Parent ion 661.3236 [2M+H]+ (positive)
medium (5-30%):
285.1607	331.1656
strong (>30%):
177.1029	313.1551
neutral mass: 330.1580
formula: C18H22N2O4
fragments: 331.1656 C18H23N2O4+, 313.1551 C18H21N2O3+, 285.1607 C17H21N2O2+, 177.1029 C10H13N2O+
smiles: O=C(CC1(C(=O)O)CCCC1)Nc1cccc(N2CCCC2=O)c1
instrument: Bruker timsTOF Pro 2
collision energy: 40 eV
ccs: 247.1
